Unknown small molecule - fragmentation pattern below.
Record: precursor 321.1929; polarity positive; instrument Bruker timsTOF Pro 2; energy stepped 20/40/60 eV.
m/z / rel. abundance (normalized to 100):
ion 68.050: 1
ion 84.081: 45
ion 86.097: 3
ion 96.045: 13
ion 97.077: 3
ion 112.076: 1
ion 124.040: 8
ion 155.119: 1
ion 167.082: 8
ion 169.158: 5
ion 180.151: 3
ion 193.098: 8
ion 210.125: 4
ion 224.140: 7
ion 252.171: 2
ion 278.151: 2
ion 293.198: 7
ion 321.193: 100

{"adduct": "[M+H]+", "formula": "C16H24N4O3", "smiles": "C1CN(C(=O)c2oc(C)nc2C)CCN1C1CCCCNC1=O", "name": "3-[4-(2,4-dimethyl-1,3-oxazole-5-carbonyl)piperazin-1-yl]azepan-2-one"}
